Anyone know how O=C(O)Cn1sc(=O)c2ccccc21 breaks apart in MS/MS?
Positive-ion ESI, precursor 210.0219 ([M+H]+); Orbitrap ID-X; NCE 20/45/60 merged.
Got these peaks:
strong (>30%): 151.0085 [C7H5NOS+] 210.0217 [C9H8NO3S+]
medium (5-30%): 95.0489 96.0025 104.0492 109.0104 123.0135 [C6H5NS+] 136.0214 [C7H6NS+] 164.0162 [C8H6NOS+]
weak (<5%): 122.0057 [C6H4NS+] 130.0651 137.0055 150.0007 [C7H4NOS+] 150.0548
